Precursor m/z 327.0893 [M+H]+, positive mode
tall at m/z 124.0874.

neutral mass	326.0813
candidate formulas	C12H20Cl2F4O (-2.2 ppm), C14H13F3N4S (+2.2 ppm), C10H12FN8O2P (+4.7 ppm), C8H15F5N4O2S (-4.8 ppm), C12H20Cl2N2O4 (+6.2 ppm); 81 CHNOPSFCl formulas within 10 ppm
formula	C14H13F3N4S
fragments	124.0874 C6H10N3+
name	4-{[(5-ethyl-4-methyl-4H-1,2,4-triazol-3-yl)methyl]sulfanyl}-2-(trifluoromethyl)benzonitrile
smiles	CCc1nnc(CSc2ccc(C#N)c(C(F)(F)F)c2)n1C
instrument	Bruker timsTOF Pro 2
collision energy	60 eV
ccs	169.5
